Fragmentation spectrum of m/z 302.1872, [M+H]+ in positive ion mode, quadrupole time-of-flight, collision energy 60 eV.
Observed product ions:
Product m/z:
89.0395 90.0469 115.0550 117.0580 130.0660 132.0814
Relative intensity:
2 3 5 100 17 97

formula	C17H23N3O2
smiles	O=C(NC1CCCc2cccnc21)NC1CC12CCOCC2
